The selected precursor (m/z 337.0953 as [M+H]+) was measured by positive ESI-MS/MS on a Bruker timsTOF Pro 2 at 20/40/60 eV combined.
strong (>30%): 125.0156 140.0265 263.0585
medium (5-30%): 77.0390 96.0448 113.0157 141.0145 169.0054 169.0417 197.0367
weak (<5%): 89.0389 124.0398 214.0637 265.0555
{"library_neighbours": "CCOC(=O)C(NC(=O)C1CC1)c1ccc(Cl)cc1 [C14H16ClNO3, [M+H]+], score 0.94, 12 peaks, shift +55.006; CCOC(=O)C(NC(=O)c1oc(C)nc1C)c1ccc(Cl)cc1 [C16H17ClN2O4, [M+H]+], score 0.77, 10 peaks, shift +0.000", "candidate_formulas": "C16H17ClN2O4 (+1.0 ppm), C12H18FN2O6P (-1.9 ppm), C12H21ClF3O3P (+3.4 ppm); 95 CHNOPSFCl formulas within 10 ppm", "formula": "C16H17ClN2O4", "fragments": "263.0585 C13H12ClN2O2+; 140.0265 C7H7ClN+; 125.0156 C7H6Cl+", "diagnostic_ions": "125.0156 = chlorobenzyl, 77.0390 = phenyl", "name": "ethyl 2-(4-chlorophenyl)-2-[2-(5-methyl-1,2-oxazol-3-yl)acetamido]acetate", "smiles": "CCOC(=O)C(NC(=O)Cc1cc(C)on1)c1ccc(Cl)cc1"}
